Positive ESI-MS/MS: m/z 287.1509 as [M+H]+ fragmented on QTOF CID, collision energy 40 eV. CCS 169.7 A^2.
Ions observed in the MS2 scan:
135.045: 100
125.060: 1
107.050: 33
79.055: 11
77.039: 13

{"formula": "C15H18N4O2", "smiles": "Cc1nc(C2CCN(C(=O)c3ccc(C)c(O)c3)C2)n[nH]1"}
